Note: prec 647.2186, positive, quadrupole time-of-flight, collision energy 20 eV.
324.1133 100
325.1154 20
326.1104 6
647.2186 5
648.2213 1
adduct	[2M+H]+
formula	C13H17N5O3S
